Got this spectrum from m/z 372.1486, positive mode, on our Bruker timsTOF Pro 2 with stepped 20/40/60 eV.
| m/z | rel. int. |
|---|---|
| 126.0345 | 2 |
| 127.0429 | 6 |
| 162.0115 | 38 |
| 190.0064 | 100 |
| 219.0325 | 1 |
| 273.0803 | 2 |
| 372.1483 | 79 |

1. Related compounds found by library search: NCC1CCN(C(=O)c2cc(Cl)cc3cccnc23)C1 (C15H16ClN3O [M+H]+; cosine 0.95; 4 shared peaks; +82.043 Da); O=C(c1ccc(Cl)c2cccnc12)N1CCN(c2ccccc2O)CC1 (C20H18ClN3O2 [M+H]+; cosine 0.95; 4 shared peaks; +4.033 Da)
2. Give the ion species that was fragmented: [M+H]+
3. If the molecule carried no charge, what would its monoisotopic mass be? 371.1401
4. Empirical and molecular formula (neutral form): C20H22ClN3O2
5. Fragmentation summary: 190.0064 C10H5ClNO+, 162.0115 C9H5ClN+, 127.0429 C9H5N+
6. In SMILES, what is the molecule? C1CN(C(=O)c2cc(Cl)cc3cccnc23)CCC1N1CCCCC1=O
7. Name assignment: 1'-(6-chloroquinoline-8-carbonyl)-[1,4'-bipiperidin]-2-one
